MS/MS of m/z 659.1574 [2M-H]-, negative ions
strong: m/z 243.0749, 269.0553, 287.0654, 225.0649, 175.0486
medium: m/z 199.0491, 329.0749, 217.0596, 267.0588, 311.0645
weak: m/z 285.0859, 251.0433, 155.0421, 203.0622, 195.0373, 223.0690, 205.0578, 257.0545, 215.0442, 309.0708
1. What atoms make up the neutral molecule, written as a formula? C14H13F3N2O4
2. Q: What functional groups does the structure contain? carboxylic acid, amide, benzene ring, trifluoromethyl
3. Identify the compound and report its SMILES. CC(=O)Nc1ccc(C(F)(F)F)cc1NC(=O)C1CC1C(=O)O
4. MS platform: Bruker timsTOF Pro 2
5. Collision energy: 60 eV
6. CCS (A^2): 240.0
